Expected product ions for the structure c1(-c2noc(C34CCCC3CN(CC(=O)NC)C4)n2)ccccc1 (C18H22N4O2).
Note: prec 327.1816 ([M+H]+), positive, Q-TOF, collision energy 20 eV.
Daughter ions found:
181.135 / 44 = C10H17N2O+ | 209.130 / 5 | 268.145 / 57 = C16H18N3O+ | 327.182 / 100 = C18H23N4O2+
